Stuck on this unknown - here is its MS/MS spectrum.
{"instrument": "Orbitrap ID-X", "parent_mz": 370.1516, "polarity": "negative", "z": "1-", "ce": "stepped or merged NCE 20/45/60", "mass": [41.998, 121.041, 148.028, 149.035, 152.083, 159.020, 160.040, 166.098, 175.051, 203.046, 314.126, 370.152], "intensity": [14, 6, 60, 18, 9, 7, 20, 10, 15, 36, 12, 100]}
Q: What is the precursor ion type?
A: [M-H]-
Q: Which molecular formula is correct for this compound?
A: C18H21N5O4
Q: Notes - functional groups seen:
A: lactam, urea, benzene ring, piperidine
Q: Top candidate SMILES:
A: Cc1noc(C2CCN(C(=O)Nc3ccc4c(c3)NC(=O)C(C)O4)CC2)n1
